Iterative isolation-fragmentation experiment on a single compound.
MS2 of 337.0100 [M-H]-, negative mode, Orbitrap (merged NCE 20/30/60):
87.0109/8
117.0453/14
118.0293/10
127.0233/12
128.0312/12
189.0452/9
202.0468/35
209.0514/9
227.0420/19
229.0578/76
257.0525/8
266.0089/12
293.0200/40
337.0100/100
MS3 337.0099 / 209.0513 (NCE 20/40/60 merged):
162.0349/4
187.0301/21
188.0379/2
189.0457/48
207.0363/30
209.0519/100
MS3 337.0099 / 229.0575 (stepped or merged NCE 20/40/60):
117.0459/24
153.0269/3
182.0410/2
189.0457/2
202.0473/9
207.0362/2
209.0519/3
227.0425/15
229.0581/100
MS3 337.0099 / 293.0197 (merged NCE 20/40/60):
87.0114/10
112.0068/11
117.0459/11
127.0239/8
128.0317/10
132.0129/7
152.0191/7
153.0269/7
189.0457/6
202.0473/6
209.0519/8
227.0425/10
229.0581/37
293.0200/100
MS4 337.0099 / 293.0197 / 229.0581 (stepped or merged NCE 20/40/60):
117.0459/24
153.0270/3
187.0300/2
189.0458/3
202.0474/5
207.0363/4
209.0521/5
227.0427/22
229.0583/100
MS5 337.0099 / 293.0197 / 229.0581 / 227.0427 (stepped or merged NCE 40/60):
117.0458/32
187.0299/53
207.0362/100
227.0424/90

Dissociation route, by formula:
C14H7F2N2O4S-, minus CO2 gives C13H7F2N2O2S-
What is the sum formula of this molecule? C14H8F2N2O4S
Suggested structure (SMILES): N#Cc1ccccc1S(=O)(=O)Nc1cc(F)c(F)cc1C(=O)O
